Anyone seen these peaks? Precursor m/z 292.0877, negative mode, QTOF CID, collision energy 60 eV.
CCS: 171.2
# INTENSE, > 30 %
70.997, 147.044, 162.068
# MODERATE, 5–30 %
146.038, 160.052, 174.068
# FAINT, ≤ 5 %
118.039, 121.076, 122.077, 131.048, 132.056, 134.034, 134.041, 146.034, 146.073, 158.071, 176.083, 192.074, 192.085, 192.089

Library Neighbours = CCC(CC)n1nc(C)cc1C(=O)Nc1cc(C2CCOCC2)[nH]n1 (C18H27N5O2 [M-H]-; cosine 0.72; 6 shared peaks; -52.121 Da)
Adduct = [M-H]-
Neutral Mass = 293.0946
Candidate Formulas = C13H21Cl2NO2 (+0.1 ppm), C12H15N5O2S (+1.1 ppm), C11H20ClN3O2S (-5.1 ppm), C6H18Cl2FN7O (+5.4 ppm), C11H19NO6S (+5.7 ppm); 35 CHNOPSFCl formulas within 10 ppm
Formula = C12H15N5O2S
Precursor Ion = C12H14N5O2S-
Smiles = Cc1nnsc1C(=O)Nc1cc(C2CCOCC2)[nH]n1
